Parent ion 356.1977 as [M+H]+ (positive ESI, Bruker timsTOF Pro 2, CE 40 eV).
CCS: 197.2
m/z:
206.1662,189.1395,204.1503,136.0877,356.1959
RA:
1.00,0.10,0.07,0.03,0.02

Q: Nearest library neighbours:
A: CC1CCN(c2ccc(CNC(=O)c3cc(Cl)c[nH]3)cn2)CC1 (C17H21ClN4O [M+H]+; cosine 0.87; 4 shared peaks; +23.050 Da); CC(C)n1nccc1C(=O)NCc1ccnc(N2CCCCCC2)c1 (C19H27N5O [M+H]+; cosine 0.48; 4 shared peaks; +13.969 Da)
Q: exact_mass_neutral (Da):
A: 355.1896
Q: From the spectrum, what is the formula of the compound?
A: C20H25N3O3
Q: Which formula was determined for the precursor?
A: C20H26N3O3+
Q: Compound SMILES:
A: COc1ccc(O)c(C(=O)NCc2ccc(N3CCC(C)CC3)nc2)c1
